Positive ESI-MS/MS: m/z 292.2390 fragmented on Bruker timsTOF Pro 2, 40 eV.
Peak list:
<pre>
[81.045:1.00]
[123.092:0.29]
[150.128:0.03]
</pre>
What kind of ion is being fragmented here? [M+H]+
Deduce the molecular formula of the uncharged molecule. C17H29N3O
What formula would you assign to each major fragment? 150.128 C10H16N+; 123.092 C7H11N2+; 81.045 C4H5N2+
Translate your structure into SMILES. CC(C)n1nccc1CN1CCCC1C1CCCCC1O
